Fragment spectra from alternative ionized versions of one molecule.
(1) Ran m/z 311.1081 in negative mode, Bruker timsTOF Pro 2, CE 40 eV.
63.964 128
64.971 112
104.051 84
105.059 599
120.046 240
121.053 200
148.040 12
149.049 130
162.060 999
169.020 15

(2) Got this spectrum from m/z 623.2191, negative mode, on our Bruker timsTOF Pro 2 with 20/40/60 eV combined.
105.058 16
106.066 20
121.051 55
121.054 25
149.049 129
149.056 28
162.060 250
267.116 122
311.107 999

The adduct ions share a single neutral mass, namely 312.1154 from 311.1081 as [M-H]-, 312.1132 from 623.2191 as [2M-H]-.
1. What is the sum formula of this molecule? C14H20N2O4S
2. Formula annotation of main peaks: from the [2M-H]- precursor, 311.107 C14H19N2O4S-; 267.116 C13H19N2O2S-; 162.060 C6H12NO2S-
3. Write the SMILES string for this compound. c1(C(=O)O)ccc(N(C)S(=O)(=O)N2CCCC(C)C2)cc1
4. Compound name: 4-{methyl[(3-methylpiperidin-1-yl)sulfonyl]amino}benzoic acid
